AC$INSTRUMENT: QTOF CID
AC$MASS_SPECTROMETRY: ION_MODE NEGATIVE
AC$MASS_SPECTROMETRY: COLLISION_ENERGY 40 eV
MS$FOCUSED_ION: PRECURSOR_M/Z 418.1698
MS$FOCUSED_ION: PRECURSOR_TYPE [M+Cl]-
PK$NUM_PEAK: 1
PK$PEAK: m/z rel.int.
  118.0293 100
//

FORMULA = C22H26FN3O2
SMILES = CC(=O)NCC1CCCN(C(C(=O)Nc2ccc(F)cc2)c2ccccc2)C1
